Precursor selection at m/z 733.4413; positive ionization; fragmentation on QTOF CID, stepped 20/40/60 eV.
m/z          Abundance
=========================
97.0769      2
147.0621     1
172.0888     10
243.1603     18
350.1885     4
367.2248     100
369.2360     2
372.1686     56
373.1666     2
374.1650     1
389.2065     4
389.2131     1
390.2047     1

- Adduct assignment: [2M+H]+
- Neutral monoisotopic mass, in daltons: 366.2168
- Neutral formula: C20H26N6O
- Resolved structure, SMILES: CC1(C)Cc2c(cnn2-c2ccccn2)CN(C(=O)C(N)CCCC#N)C1
- What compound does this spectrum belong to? 5-amino-6-[7,7-dimethyl-1-(pyridin-2-yl)-1H,4H,5H,6H,7H,8H-pyrazolo[4,3-c]azepin-5-yl]-6-oxohexanenitrile
